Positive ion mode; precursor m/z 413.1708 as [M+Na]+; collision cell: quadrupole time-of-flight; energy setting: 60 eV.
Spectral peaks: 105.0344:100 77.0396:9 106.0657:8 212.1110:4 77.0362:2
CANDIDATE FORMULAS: C10H25ClF2N10O2 (-0.7 ppm), C21H22N6O2 (+3.0 ppm), C13H23F5N6O2 (+3.4 ppm), C18H26N6O2S (-5.7 ppm), C16H22F4N6O (+6.3 ppm); 105 CHNOPSFCl formulas within 10 ppm
FORMULA: C21H22N6O2
PRECURSOR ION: C21H22N6NaO2+
FRAGMENTS: 106.0657 C7H8N+; 105.0344 C7H5O+; 77.0396 C6H5+
RDBE: 14
SMILES: CC1(C(=O)NCc2nnnn2-c2ccccc2)CCCN1C(=O)c1ccccc1
NAME: 1-benzoyl-2-methyl-N-[(1-phenyl-1H-1,2,3,4-tetrazol-5-yl)methyl]pyrrolidine-2-carboxamide
